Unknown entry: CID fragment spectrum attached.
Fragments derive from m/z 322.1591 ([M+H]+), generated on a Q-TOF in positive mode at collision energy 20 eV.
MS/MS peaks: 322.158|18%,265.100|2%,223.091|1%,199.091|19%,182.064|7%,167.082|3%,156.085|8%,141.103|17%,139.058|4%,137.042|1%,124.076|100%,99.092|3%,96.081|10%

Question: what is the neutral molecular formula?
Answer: C16H23N3O2S
Question: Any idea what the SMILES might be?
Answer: CC(CNC(=O)NC1CC(=O)N(C2CC2)C1)Cc1cccs1
